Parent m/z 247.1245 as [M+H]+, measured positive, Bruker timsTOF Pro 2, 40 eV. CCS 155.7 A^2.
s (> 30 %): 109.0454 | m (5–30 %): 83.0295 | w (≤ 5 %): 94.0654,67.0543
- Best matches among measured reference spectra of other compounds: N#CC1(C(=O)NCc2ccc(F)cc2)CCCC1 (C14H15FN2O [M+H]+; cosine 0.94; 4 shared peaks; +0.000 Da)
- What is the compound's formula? C14H15FN2O
- Assign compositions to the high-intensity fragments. 109.0454 C7H6F+
- Best-matching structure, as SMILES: N#CC1(C(=O)NCc2ccccc2F)CCCC1
